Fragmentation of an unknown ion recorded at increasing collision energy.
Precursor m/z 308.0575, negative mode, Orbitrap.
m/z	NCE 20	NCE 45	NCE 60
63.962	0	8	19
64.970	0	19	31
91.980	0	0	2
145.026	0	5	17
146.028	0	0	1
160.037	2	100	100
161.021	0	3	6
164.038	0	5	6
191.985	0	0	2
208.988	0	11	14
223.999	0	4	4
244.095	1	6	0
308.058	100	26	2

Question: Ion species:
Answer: [M-H]-
Question: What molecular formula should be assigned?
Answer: C12H14F3NO3S
Question: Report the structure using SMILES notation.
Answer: c1ccc(C(F)(F)F)cc1S(=O)(=O)NCC1CCCO1
